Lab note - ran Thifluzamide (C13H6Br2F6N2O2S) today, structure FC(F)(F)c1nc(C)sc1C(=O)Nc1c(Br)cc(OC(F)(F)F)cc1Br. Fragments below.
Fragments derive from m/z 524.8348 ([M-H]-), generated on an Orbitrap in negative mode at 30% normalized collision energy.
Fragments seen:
78.9187/785 "Br-"; 84.9906/26 "CF3O-"; 124.9678/244; 165.9943/999 "C5H3F3NS-"; 291.8410/97 "C7HBr2FNO-"; 357.8322/57 "C8HBr2F3NO2-"
